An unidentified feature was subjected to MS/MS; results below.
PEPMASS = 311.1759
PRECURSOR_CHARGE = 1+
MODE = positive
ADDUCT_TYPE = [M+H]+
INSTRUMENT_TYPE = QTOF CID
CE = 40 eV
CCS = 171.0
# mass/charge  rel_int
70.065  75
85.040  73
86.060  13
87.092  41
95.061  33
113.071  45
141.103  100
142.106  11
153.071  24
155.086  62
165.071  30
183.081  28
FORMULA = C19H22N2O2
SMILES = NC1CCN(C(=O)CCOc2ccccc2-c2ccccc2)C1
